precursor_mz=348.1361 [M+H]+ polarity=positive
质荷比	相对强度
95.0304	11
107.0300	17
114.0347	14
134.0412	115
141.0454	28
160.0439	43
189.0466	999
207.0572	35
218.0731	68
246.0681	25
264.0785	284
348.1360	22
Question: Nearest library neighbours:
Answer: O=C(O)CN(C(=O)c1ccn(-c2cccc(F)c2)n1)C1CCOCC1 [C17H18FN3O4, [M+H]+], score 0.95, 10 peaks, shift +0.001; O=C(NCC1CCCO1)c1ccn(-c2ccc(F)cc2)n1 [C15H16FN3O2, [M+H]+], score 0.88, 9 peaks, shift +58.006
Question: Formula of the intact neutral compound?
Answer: C17H18FN3O4
Question: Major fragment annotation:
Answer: 264.0785 C12H11FN3O3+; 218.0731 C11H9FN3O+; 189.0466 C10H6FN2O+; 160.0439 C9H5FN2+
Question: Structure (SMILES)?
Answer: O=C(O)CN(C(=O)c1ccn(-c2ccccc2F)n1)C1CCOCC1
Question: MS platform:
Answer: Bruker timsTOF Pro 2
Question: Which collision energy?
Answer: 20/40/60 eV combined
Question: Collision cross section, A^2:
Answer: 257.5
